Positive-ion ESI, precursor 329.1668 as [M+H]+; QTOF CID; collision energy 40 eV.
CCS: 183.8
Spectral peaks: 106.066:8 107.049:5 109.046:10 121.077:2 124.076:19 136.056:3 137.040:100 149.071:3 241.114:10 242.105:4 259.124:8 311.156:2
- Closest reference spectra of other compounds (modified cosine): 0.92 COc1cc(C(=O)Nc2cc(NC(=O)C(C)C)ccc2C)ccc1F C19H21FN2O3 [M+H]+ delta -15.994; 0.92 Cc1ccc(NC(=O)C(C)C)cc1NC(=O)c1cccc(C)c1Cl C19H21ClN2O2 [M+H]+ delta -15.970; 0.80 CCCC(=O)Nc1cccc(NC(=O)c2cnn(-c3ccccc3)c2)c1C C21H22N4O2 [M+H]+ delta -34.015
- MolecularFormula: C19H21FN2O2
- Enter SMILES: CCCC(=O)Nc1cccc(NC(=O)c2cccc(C)c2F)c1C
